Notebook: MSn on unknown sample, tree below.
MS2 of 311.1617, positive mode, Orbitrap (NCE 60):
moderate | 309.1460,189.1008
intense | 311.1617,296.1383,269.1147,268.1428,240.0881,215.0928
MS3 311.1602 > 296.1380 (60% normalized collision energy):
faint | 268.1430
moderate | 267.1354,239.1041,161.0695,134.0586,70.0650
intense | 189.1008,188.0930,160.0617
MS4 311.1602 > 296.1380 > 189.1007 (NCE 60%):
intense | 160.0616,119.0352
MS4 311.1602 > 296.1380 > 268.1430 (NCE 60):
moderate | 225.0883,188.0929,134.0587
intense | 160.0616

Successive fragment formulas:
C16H19N6O+ -(CH3)-> C15H16N6O+ -(C6H5NO)-> C9H11N5+
C16H19N6O+ -(CH3)-> C15H16N6O+ -(CO)-> C14H16N6+
Adduct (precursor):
[M+H]+
Empirical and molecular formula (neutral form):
C16H18N6O
What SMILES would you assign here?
COc1ccc(Nc2nc(N3CCCC3)nc3[nH]ncc23)cc1
